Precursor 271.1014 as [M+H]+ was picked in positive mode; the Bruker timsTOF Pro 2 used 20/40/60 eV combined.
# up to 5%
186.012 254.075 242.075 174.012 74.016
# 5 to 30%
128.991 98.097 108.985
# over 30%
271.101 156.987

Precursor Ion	C13H17ClFN2O+
Formula	C13H16ClFN2O
Groups	amide; secondary amine; benzene ring; pyrrolidine; aryl fluoride; aryl chloride
Smiles	O=C(NCCC1CCNC1)c1ccc(Cl)cc1F
